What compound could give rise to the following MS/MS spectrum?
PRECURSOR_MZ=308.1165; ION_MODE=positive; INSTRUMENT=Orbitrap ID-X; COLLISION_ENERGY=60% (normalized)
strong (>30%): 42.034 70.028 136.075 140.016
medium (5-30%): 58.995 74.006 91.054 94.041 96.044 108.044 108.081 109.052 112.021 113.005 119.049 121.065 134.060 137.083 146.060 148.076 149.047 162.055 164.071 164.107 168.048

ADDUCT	[M+H]+
FORMULA	C13H17N5O2S
SMILES	CCOc1ccc(NC(=O)C(C)Sc2nnnn2C)cc1
